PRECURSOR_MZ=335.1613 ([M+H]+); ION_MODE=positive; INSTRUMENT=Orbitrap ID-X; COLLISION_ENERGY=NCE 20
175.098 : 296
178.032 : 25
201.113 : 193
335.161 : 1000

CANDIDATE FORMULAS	C18H18N6O (-0.6 ppm), C8H24F2N8S2 (+2.0 ppm), C15H27FN2OS2 (-2.6 ppm), C9H24ClFN6O4 (+2.6 ppm); 24 CHNOPSFCl formulas within 5 ppm
FORMULA	C18H18N6O
PRECURSOR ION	C18H19N6O+
FRAGMENTS	201.113 C11H13N4+, 175.098 C9H11N4+
GROUPS	benzene ring, piperazine, pyrazole
SMILES	C1CN(c2nccn3nc(C)cc23)CCN1c1nc2ccccc2o1
